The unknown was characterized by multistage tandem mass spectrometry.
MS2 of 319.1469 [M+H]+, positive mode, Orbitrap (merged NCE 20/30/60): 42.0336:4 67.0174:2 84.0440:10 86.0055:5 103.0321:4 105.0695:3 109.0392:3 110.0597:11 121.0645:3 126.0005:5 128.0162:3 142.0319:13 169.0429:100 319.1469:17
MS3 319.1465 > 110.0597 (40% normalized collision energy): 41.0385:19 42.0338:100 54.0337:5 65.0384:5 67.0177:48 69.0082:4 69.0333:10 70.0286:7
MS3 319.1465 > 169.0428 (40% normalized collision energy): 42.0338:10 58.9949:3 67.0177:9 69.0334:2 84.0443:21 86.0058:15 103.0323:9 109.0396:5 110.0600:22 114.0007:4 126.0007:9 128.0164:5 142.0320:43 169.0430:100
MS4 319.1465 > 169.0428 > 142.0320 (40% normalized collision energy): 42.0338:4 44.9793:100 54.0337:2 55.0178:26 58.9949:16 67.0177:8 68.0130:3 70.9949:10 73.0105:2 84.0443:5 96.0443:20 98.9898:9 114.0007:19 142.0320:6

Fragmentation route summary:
C17H23N2O2S+ -(C10H14O)-> C7H9N2OS+ -(CHN)-> C6H8NOS+
Formula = C17H22N2O2S
Smiles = Cc1ccc(C(C)C)c(OCCSc2nc(=O)cc(C)[nH]2)c1
